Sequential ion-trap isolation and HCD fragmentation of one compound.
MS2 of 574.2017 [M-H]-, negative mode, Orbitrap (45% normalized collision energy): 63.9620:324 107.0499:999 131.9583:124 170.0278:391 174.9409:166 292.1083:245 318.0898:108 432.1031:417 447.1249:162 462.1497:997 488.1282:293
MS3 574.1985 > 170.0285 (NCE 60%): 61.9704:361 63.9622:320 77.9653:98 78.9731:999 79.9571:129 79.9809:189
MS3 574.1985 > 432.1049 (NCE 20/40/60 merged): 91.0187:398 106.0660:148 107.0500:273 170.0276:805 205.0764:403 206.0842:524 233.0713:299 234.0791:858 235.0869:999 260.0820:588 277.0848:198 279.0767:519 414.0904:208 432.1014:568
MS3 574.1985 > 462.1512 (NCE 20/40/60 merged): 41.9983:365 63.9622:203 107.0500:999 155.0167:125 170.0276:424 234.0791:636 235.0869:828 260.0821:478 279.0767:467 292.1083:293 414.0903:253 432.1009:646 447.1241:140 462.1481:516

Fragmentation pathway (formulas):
C31H32N3O6S- -(C24H24N2O4)-> C7H8NO2S-
C31H32N3O6S- -(C6H8O2)-> C25H24N3O4S-
Q: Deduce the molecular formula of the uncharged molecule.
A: C31H33N3O6S
Q: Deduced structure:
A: Cn1cc(Cc2ccc(C(=O)NS(=O)(=O)c3ccccc3C)cc2OC)c2cc(NC(=O)OC3CCCC3)ccc21
Q: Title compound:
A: zafirlukast
